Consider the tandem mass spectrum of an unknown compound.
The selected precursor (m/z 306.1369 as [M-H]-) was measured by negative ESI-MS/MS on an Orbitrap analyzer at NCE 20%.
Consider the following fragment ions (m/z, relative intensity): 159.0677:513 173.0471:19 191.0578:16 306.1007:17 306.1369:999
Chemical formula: C17H17N5O. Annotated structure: Cc1cc(C)cc(NC(=O)Cc2nc(-c3ccccn3)n[nH]2)c1. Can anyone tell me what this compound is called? N~1~-(3,5-DIMETHYLPHENYL)-2-[3-(2-PYRIDYL)-1H-1,2,4-TRIAZOL-5-YL]ACETAMIDE.
